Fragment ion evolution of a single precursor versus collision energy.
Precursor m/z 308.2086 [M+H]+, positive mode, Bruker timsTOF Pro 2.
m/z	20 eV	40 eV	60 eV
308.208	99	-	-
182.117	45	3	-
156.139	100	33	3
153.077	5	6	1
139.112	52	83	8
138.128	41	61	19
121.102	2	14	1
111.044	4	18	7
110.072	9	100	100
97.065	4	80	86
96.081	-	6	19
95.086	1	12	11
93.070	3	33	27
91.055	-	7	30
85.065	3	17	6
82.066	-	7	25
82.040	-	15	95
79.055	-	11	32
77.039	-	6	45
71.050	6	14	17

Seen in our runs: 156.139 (C9H18NO+) tops the low-energy scan, 110.072 (C5H8N3+) tops the high-energy scan.
FORMULA	C15H25N5O2
SMILES	N(Cc1cnn(CC)n1)C(=O)N1CC(C)(C)C1C1CCCO1
NAME	N-[(2-ethyl-2H-1,2,3-triazol-4-yl)methyl]-3,3-dimethyl-2-(oxolan-2-yl)azetidine-1-carboxamide
